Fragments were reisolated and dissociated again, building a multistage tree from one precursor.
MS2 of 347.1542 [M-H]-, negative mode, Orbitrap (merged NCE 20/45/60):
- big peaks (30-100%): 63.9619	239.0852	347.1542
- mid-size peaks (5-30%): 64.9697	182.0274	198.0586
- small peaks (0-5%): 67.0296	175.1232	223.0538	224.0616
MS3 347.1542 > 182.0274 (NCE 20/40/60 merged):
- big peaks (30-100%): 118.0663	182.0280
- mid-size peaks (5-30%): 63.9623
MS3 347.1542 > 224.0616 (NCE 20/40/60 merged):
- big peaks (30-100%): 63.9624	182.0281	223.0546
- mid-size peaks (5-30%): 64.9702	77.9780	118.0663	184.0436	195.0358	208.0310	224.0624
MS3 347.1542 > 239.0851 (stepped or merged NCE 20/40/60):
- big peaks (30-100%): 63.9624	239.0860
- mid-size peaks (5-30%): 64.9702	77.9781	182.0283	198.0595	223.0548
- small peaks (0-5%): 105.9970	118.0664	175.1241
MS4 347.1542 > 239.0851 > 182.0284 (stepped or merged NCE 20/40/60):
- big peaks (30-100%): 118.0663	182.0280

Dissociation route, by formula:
C17H23N4O2S- -(C9H15N3)-> C8H8NO2S-
C17H23N4O2S- -(C7H11N2)-> C10H12N2O2S-
C17H23N4O2S- -(C6H8N2)-> C11H15N2O2S- -(C3H7N)-> C8H8NO2S-
Formula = C17H24N4O2S
Smiles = C(C1CC(NS(=O)(=O)c2ccc(C)c(N(C)C)c2)C1)n1cccn1
